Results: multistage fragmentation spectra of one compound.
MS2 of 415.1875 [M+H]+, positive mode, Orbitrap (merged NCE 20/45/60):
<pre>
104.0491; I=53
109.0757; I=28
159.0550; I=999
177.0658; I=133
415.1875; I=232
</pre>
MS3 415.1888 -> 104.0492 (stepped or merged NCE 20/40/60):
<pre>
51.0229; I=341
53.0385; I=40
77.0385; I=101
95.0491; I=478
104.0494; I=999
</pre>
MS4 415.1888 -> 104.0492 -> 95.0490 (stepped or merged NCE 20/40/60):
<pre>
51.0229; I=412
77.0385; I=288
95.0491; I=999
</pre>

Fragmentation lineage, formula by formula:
C23H23N6O2+ -(C16H17N5O2)-> C7H6N+
Top-ranked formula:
C23H22N6O2
Canonical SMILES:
Cc1cc(NC(=O)c2nn(C)c3ccccc23)ccc1NC(=O)c1cnc2n1CCC2
